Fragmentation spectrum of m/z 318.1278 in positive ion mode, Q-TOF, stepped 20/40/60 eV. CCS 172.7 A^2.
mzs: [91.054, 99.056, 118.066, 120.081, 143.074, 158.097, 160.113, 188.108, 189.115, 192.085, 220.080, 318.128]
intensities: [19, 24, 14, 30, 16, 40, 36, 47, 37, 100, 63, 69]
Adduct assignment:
[M+H]+
Elemental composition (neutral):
C16H19N3O2S
Report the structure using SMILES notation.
Cc1ccc(N2CCCC(SCc3noc(C)n3)C2=O)cc1
Structure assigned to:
3-{[(5-methyl-1,2,4-oxadiazol-3-yl)methyl]sulfanyl}-1-(4-methylphenyl)piperidin-2-one
